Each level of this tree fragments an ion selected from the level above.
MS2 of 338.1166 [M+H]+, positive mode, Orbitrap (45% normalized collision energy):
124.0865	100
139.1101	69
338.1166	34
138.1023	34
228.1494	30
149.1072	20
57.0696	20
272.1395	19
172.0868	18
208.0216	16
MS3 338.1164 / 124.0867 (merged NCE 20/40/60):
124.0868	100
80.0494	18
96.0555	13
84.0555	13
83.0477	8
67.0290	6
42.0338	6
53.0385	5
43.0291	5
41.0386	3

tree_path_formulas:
C15H20N3O4S+, minus C9H10O4S gives C6H10N3+
formula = C15H19N3O4S
smiles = Cc1ccc(S(=O)(=O)Nc2cc(C(C)(C)C)[nH]n2)cc1C(=O)O
